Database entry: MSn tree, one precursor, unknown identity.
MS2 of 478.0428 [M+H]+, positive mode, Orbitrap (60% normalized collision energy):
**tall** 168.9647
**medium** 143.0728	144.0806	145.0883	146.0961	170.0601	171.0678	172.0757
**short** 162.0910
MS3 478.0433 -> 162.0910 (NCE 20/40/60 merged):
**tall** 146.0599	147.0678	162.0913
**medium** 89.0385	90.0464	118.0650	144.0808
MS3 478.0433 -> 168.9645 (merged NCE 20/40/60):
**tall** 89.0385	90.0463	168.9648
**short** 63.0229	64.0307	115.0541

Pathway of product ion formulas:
C20H21BrN3O4S+ -(C13H15N3O4S)-> C7H6Br+
Formula	C20H20BrN3O4S
Smiles	CC(=O)Nc1onc(C)c1-c1ccc(C)c(S(=O)(=O)NCc2ccc(Br)cc2)c1
Name	N-[4-(3-{[(4-BROMOPHENYL)METHYL]SULFAMOYL}-4-METHYLPHENYL)-3-METHYL-1,2-OXAZOL-5-YL]ACETAMIDE
